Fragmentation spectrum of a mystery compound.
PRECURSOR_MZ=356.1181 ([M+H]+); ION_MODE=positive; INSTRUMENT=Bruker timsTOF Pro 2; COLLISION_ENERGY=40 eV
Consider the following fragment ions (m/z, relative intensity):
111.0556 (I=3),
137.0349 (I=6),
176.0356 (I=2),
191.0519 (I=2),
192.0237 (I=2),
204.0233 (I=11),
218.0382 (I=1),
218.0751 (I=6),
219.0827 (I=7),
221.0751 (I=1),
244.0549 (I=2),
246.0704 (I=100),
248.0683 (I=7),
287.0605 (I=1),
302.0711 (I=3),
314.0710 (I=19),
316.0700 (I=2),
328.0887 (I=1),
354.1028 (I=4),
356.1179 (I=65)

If [M+H]+ is correct, the neutral compound is 356.1181 - 1.0073 = 355.1108 Da.
Even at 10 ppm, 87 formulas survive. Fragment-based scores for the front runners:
C12H20F2N3O5P -0.1 ppm, 99%
C11H16F3N5O5 +1.3 ppm, 99%
C17H17N5O2S +1.5 ppm, 99%
C15H22N3O3PS -3.2 ppm, 99%
C17H17N5O2S and C11H16F3N5O5 tie on the fragments. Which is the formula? C17H17N5O2S (+1.5 ppm, RDBE 12).
What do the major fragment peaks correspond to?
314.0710 C14H12N5O2S+, loss of C3H6
246.0704 C12H12N3OS+, loss of C5H6N2O
218.0751 C11H12N3S+, loss of C6H6N2O2
204.0233 C9H6N3OS+, loss of C8H12N2O
137.0349 C6H5N2O2+, loss of C11H13N3S
111.0556 C5H7N2O+, loss of C12H11N3OS
Substructure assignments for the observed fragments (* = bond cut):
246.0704 *C(=O)Nc1ccc2nc(N3CCCC3)sc2c1
218.0751 *Nc1ccc2nc(N3CCCC3)sc2c1
137.0349 *C(=O)c1ccc(=O)n(C)n1
111.0556 *c1ccc(=O)n(C)n1
Thus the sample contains 1-methyl-6-oxo-N-[2-(pyrrolidin-1-yl)-1,3-benzothiazol-6-yl]-1,6-dihydropyridazine-3-carboxamide (C17H17N5O2S), drawn as Cn1nc(C(=O)Nc2ccc3nc(N4CCCC4)sc3c2)ccc1=O.
